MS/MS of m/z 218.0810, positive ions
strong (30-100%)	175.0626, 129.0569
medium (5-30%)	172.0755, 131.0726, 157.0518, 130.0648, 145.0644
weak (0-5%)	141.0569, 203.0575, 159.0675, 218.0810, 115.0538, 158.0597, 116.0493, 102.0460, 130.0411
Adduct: [M+H]+
Candidate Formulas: C10H13F2NS (+0.2 ppm), C12H11NO3 (-0.8 ppm), C6H12N5O2P (+4.0 ppm); 4 CHNOPSFCl formulas within 5 ppm
Formula: C12H11NO3
Smiles: COc1ccc2cc(C(=O)O)c(C)nc2c1
Instrument: Orbitrap ID-X
Collision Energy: 60% (normalized)
